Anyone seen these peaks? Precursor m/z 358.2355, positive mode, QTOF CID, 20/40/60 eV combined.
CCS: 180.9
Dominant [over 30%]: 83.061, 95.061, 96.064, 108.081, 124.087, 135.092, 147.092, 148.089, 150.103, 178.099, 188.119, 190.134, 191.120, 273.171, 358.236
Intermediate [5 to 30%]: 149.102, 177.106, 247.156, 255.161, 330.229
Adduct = [M+H]+
Precursor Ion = C18H28N7O+
Formula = C18H27N7O
Groups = lactam, secondary amine, imidazole
Smiles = CCn1nnc(C)c1CNC1CCC(=O)N(C2CC2)C1c1nccn1C
